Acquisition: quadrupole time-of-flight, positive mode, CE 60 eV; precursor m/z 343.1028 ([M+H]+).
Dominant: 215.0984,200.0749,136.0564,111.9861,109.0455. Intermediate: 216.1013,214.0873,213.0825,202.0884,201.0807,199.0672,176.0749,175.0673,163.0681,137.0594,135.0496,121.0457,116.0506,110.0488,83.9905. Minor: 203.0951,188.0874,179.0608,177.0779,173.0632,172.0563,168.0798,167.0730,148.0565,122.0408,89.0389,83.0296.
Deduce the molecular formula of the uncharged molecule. C17H15FN4OS. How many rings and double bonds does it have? 12. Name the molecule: 4-{2-[4-(2-fluorophenyl)-1H-imidazol-2-yl]pyrrolidine-1-carbonyl}-1,3-thiazole. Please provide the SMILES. O=C(c1cscn1)N1CCCC1c1nc(-c2ccccc2F)c[nH]1.
